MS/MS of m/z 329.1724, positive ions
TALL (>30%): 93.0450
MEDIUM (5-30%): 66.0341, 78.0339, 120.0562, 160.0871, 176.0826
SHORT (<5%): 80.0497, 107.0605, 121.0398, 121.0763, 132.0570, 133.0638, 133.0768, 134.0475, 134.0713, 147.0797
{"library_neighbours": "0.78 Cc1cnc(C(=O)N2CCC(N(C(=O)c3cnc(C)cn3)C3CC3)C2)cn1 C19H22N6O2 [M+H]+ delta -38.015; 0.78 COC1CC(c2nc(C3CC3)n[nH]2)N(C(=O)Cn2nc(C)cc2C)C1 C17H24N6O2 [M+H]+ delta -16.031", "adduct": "[M+H]+", "neutral_mass": "328.1648", "formula": "C16H20N6O2", "smiles": "COC1CC(c2nc(C3CC3)n[nH]2)N(C(=O)c2cnc(C)cn2)C1", "instrument": "Bruker timsTOF Pro 2", "collision_energy": "60 eV", "ccs": "181.6"}
